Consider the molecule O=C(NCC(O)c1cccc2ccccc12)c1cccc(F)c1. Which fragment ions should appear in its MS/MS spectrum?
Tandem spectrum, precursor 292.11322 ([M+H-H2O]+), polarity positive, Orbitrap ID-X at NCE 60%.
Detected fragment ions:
113.03954 31
123.02390 100
152.06194 5
153.06975 57
